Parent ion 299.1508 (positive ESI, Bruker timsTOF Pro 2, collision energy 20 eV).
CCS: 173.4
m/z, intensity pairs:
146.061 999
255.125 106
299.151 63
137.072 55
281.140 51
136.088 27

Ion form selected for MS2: [M+H]+
Precursor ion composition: C16H19N4O2+
What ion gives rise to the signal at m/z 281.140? C16H17N4O+
Which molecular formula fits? C16H18N4O2
Predicted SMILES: COc1ccc(CNC2CCOC2c2ccn[nH]2)cc1C#N
